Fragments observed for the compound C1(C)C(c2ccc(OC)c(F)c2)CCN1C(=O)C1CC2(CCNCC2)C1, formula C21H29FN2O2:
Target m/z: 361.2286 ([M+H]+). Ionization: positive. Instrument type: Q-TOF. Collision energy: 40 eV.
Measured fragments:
95.086,72% "C7H11+"
107.086,16% "C8H11+"
110.060,8% "C6H8NO+"
123.081,5% "C8H11O+"
139.056,19% "C8H8FO+"
151.056,9% "C9H8FO+"
152.107,48% "C9H14NO+"
153.035,5%
161.076,9% "C11H10F+"
162.084,9% "C11H11F+"
165.071,11% "C10H10FO+"
178.079,12% "C11H11FO+"
179.087,15% "C11H12FO+"
193.103,100% "C12H14FO+"
194.101,23%
208.113,25% "C12H15FNO+"
210.129,23% "C12H17FNO+"
236.109,20% "C13H15FNO2+"
332.202,53% "C20H27FNO2+"
